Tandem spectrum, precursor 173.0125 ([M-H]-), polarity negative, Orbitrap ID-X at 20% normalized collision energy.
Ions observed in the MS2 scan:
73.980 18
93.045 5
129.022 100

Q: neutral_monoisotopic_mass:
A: 174.0196
Q: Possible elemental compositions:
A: C6H7ClN2O2 (+1.0 ppm), C5H7N2O3P (+2.0 ppm)
Q: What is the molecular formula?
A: C6H7ClN2O2
Q: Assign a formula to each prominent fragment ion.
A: 129.022 C5H6ClN2-, 93.045 C5H5N2-
Q: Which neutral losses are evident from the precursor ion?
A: CO2 (carbon dioxide) to 129.022
Q: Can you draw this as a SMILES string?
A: CCc1[nH]nc(C(=O)O)c1Cl
